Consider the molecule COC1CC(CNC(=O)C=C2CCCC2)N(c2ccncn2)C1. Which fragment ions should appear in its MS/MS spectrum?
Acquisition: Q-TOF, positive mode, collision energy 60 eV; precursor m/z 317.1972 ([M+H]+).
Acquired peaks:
77.0384 (21, C6H5+), 79.0542 (90, C6H7+), 80.0367 (19, C4H4N2+), 81.0698 (100, C6H9+), 82.0652 (22, C5H8N+), 96.0557 (20, C4H6N3+), 108.0559 (29, C5H6N3+), 109.0649 (62, C7H9O+), 120.0560 (73, C6H6N3+), 137.0587 (31, C8H9O2+), 160.0874 (34, C9H10N3+), 192.1136 (19, C10H14N3O+)
